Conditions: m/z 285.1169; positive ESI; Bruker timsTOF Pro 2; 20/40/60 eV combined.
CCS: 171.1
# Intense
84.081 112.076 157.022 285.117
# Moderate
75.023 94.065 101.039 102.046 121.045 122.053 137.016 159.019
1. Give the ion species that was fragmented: [M+H]+
2. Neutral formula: C14H18ClFN2O
3. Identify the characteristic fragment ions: 84.081 = tetrahydropyridinium (piperidine type)
4. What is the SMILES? CC(NC(=O)C1CCNCC1)c1ccc(Cl)c(F)c1
